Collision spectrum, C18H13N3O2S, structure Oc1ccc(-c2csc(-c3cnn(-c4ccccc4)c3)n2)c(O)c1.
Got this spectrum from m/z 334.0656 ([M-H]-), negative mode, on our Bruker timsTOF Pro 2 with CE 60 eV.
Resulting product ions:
(109.0122, 12)
(117.0454, 5)
(135.9985, 8)
(137.0067, 34)
(141.0457, 43)
(163.9938, 100)
(165.0016, 45)
(168.0570, 15)
